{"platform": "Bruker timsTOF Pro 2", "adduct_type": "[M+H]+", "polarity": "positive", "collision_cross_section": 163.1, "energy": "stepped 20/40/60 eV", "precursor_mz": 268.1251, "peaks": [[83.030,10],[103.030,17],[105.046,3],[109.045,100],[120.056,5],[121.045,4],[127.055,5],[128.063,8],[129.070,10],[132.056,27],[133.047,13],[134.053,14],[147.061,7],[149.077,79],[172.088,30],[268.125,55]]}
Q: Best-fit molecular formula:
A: C16H14FN3
Q: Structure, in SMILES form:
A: N#Cc1ccc(N2CCCC2c2ccc(F)cc2)nc1
Q: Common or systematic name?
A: 6-[2-(4-fluorophenyl)pyrrolidin-1-yl]pyridine-3-carbonitrile
